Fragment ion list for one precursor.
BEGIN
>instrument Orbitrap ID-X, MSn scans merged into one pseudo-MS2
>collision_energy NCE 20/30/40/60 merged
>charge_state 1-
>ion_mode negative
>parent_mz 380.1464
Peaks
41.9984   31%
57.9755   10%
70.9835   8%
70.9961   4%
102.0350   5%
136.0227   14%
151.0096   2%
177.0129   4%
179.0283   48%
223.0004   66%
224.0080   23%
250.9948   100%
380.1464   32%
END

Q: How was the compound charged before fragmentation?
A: [M-H]-
Q: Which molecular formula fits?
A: C18H27N3O2S2
Q: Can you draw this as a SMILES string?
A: CCCCN(CCCC)C(=O)CSc1nc2sc(C)c(C)c2c(=O)[nH]1
